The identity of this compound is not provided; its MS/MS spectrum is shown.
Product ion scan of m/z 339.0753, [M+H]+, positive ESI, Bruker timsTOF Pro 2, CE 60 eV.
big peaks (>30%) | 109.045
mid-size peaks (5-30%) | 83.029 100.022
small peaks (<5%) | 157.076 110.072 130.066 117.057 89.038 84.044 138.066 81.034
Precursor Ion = C14H16FN4OS2+
Diagnostic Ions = 109.045 = fluorobenzyl
Formula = C14H15FN4OS2
Name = 2-{[5-(cyclopropylamino)-1,3,4-thiadiazol-2-yl]sulfanyl}-N-[(4-fluorophenyl)methyl]acetamide
Smiles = O=C(CSc1nnc(NC2CC2)s1)NCc1ccc(F)cc1
